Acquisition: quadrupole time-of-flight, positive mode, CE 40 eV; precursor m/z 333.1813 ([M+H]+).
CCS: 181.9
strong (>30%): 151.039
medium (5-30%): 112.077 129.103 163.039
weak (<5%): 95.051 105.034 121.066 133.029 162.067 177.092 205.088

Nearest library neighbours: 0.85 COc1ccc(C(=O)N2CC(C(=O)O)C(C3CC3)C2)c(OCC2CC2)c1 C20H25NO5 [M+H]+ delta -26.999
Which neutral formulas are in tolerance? C9H26FN6O4P (+0.9 ppm), C18H24N2O4 (+1.3 ppm), C14H20N8O2 (+9.3 ppm); 36 CHNOPSFCl formulas within 10 ppm
Suggest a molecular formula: C18H24N2O4
Assigned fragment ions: 163.039 C9H7O3+; 151.039 C8H7O3+; 133.029 C8H5O2+; 129.103 C6H13N2O+; 112.077 C6H10NO+
Which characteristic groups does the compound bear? amide; methoxy; benzene ring; pyrrolidine
Write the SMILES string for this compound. COc1ccc(C(=O)N2CCC(CC(N)=O)C2)c(OCC2CC2)c1
